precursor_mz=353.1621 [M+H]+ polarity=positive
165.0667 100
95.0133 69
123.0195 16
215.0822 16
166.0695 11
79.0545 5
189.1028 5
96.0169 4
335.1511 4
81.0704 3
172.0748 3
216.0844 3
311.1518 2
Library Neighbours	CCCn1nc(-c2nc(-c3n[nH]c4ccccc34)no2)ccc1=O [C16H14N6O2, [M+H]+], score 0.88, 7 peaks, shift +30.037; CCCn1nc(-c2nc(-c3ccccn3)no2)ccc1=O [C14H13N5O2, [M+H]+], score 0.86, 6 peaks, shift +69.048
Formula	C19H20N4O3
Groups	amide, benzene ring
Smiles	CCCn1nc(C(=O)Nc2cccc(-c3nc(C)c(C)o3)c2)ccc1=O
Instrument	Bruker timsTOF Pro 2
Collision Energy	40 eV
Ccs	196.4
